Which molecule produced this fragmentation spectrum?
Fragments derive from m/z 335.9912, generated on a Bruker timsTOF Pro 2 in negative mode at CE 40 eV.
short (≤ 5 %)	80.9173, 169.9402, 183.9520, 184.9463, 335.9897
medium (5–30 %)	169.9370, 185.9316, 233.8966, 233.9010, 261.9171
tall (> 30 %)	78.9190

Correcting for [M-H]-, the parent compound comes out at 335.9912 + 1.0073 = 336.9985 Da.
The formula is C11H16BrNO4S (+0.4 ppm, RDBE 4).
Identify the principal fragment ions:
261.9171 C7H5BrNO3S-, loss of C4H10O
233.8966 C6H3BrO3S-, loss of C5H12NO
183.9520 C7H5BrO-, loss of C4H10NO3S
169.9370 C6H3BrO-, loss of C5H12NO3S
78.9190 Br-, loss of C11H15NO4S; bromide
Interpreted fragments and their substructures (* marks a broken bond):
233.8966 *Oc1cc(S(*)(=O)=O)ccc1Br
183.9520 *COc1cc(*)ccc1Br
169.9370 *Oc1cc(*)ccc1Br
Identified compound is 4-bromo-3-ethoxy-N-(3-hydroxypropyl)benzene-1-sulfonamide; C11H16BrNO4S; CCOc1cc(S(=O)(=O)NCCCO)ccc1Br
